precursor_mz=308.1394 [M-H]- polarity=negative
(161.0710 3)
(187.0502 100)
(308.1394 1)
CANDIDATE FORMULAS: C10H23N5O4S (-1.3 ppm), C8H17F2N9O2 (-2.1 ppm), C18H19N3O2 (-3.4 ppm), C9H21FN7O2P (-3.8 ppm), C11H24N3O5P (+4.3 ppm); 14 CHNOPSFCl formulas within 5 ppm
FORMULA: C18H19N3O2
SMILES: Cc1ccc(NC(=O)Cn2c(C)cc(C)c(C#N)c2=O)cc1C
INSTRUMENT: Orbitrap ID-X
COLLISION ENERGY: NCE 20
